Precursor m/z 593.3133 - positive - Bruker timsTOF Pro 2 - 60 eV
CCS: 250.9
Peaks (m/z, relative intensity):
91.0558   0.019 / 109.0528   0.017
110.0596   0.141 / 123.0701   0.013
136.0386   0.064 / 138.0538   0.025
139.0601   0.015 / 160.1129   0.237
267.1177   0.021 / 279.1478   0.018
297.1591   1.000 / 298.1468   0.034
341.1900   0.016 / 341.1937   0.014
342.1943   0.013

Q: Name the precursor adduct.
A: [2M+H]+
Q: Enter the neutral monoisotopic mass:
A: 296.1525
Q: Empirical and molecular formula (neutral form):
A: C18H20N2O2
Q: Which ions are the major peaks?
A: 297.1591 C18H21N2O2+; 160.1129 C11H14N+; 110.0596 C6H8NO+
Q: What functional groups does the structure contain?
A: amide, benzene ring, pyridine
Q: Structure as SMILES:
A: Cc1cc(C(=O)N2Cc3ccccc3C(C)(C)C2)cc(O)n1
Q: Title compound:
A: 4-(4,4-dimethyl-1,2,3,4-tetrahydroisoquinoline-2-carbonyl)-6-methylpyridin-2-ol
